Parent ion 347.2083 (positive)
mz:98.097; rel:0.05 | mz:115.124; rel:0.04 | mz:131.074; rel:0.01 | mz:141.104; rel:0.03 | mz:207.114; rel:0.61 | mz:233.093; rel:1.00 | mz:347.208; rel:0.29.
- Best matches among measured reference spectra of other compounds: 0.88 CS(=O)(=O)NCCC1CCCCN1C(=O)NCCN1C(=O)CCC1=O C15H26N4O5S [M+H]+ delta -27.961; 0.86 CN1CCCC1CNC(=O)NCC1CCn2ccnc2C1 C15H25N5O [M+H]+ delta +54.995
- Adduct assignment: [M+H]+
- Which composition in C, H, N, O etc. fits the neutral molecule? C18H26N4O3
- SMILES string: COC(=O)c1ccc(CNC(=O)NC2CCC(CN)C2)nc1C1CC1
- MS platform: Bruker timsTOF Pro 2
- Which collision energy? 20 eV
- CCS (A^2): 189.6
